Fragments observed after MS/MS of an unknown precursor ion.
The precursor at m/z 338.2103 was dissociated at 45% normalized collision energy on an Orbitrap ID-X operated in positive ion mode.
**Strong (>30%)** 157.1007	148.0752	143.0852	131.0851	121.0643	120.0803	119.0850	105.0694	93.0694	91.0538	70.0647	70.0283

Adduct [M+H]+ -> M = 338.2103 - 1.0073 = 337.2030 Da
5 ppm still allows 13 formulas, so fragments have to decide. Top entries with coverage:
C17H28ClN5 -0.9 ppm, 94%
C15H24FN7O +1.1 ppm, 100%
C22H27NO2 -3.4 ppm, 100%
C18H23N7 +4.5 ppm, 69%
Candidate C22H27NO2 preferred (-3.4 ppm, RDBE 10); candidates such as C15H24FN7O achieve the same coverage only with more heteroatom kinds.
Fragments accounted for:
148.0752 C9H10NO+, loss of C13H18O
143.0852 C11H11+, loss of C11H17NO2
121.0643 C8H9O+, loss of C14H19NO
120.0803 C8H10N+, loss of C14H18O2
105.0694 C8H9+, loss of C14H19NO2
93.0694 C7H9+, loss of C15H19NO2
91.0538 C7H7+, loss of C15H21NO2
Fragments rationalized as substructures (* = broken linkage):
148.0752 *CC1=Cc2oncc2CC1(*)C
121.0643 *C1CCC(O)(C#C)C1(*)C
Compound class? Lipids and lipid-like molecules > Steroids and steroid derivatives > Estrane steroids
Everything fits Danatrol, C22H27NO2, SMILES C#CC1(O)CCC2C3CCC4=Cc5oncc5CC4(C)C3CCC21C.
